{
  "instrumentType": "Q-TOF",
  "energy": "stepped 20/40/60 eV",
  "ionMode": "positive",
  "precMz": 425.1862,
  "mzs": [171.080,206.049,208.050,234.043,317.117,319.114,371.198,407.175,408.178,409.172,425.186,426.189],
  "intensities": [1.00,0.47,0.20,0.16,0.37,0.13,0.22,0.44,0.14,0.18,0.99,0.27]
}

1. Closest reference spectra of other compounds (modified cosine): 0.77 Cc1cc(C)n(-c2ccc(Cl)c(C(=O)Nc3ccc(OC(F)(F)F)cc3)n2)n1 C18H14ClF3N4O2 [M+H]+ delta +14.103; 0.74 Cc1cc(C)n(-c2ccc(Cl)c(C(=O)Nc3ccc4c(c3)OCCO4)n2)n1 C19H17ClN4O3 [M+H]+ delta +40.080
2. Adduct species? [M+H]+
3. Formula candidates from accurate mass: C18H33ClN2O5S (-2.2 ppm), C22H25ClN6O (+2.6 ppm), C14H26ClF5N6O (+2.9 ppm), C12H31ClF2N8S2 (+4.6 ppm), C10H27F3N10OS2 (+6.2 ppm); 158 CHNOPSFCl formulas within 10 ppm
4. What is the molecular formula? C22H25ClN6O
5. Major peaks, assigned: 407.175 C22H24ClN6+, 371.198 C22H23N6+, 317.117 C16H18ClN4O+, 234.043 C11H9ClN3O+, 206.049 C10H9ClN3+
6. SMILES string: Cc1cccc(NCC2CCCN2C(=O)c2nc(-n3nc(C)cc3C)ccc2Cl)n1
